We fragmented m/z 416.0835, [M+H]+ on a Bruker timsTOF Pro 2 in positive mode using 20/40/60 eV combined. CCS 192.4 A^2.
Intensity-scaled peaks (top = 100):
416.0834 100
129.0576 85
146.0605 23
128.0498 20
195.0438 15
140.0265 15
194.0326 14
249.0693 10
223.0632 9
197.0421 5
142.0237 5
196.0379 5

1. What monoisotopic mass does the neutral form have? 415.0757
2. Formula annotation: C20H18ClN3O3S
3. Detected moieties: lactam, sulfonamide, benzene ring, pyridine, aryl chloride
4. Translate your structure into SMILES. CN(C1CCN(c2ccccc2Cl)C1=O)S(=O)(=O)c1cccc2cnccc12
